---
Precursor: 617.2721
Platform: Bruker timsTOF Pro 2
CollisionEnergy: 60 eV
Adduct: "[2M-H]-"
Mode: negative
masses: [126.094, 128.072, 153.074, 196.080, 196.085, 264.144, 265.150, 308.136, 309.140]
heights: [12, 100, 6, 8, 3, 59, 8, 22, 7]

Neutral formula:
C16H23NO3S
Propose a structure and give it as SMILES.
Cc1cc(CCCC(=O)N2CCCC(C(=O)O)C2)c(C)s1
